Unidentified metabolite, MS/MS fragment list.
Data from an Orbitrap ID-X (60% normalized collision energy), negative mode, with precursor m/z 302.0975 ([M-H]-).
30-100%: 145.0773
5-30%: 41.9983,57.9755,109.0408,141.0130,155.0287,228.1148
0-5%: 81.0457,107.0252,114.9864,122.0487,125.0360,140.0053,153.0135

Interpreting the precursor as [M-H]- gives M = 302.0975 + 1.0073, i.e. 303.1048 Da.
Candidates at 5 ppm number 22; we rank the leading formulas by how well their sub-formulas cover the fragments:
C15H17N3O2S +2.1 ppm, 99%
C12H18FN3O3S -1.7 ppm, 96%
C7H19ClFN7OS +1.1 ppm, 77%
C10H18ClN7S +4.9 ppm, 72%
Selected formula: C15H17N3O2S (error +2.1 ppm, RDBE 9).
Explaining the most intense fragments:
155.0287 C6H7N2OS-, loss of C9H9NO
141.0130 C5H5N2OS-, loss of C10H11NO
109.0408 C5H5N2O-, loss of C10H11NOS
57.9755 CNS-, loss of C14H16N2O2
41.9983 CNO-, loss of C14H16N2OS; cyanate
Putative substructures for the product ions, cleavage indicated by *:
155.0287 *CSc1nc(=O)cc(C)[nH]1
141.0130 *Sc1nc(=O)cc(C)[nH]1
109.0408 *c1nc(=O)cc(C)[nH]1
The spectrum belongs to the C15H17N3O2S compound Cc1ccc(C)c(NC(=O)CSc2nc(=O)cc(C)[nH]2)c1.
